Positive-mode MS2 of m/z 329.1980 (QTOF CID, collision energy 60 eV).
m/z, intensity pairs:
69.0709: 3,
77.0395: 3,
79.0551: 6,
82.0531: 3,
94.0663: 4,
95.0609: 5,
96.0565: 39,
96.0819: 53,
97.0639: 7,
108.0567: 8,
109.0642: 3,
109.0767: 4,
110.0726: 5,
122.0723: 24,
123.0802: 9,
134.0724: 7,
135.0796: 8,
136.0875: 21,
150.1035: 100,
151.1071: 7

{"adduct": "[M+H]+", "neutral_mass": "328.1899", "precursor_ion": "C18H25N4O2+", "fragments": "150.1035 C8H12N3+, 136.0875 C7H10N3+, 134.0724 C7H8N3+, 123.0802 C8H11O+, 122.0723 C6H8N3+, 108.0567 C5H6N3+, 96.0565 C4H6N3+, 79.0551 C6H7+", "diagnostic_ions": "77.0395 = phenyl", "formula": "C18H24N4O2", "rdbe": "9", "groups": "amide, benzene ring", "smiles": "CCNC(=O)c1cccc(C)c1OCc1nnc2n1CCCCC2"}
